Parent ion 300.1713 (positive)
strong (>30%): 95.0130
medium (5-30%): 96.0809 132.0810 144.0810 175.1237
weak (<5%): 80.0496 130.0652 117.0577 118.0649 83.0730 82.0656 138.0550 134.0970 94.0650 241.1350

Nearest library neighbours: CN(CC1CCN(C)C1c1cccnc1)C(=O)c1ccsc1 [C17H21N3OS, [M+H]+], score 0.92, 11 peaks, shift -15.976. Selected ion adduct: [M+H]+. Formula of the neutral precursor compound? C17H21N3O2. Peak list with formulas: 175.1237 C11H15N2+, 144.0810 C10H10N+, 132.0810 C9H10N+, 130.0652 C9H8N+, 96.0809 C6H10N+, 95.0130 C5H3O2+, 80.0496 C5H6N+. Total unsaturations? 9. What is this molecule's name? N-methyl-N-{[(2R,3S)-1-methyl-2-(pyridin-3-yl)pyrrolidin-3-yl]methyl}furan-3-carboxamide. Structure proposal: CN(CC1CCN(C)C1c1cccnc1)C(=O)c1ccoc1. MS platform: Bruker timsTOF Pro 2. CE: 40 eV. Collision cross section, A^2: 169.1.
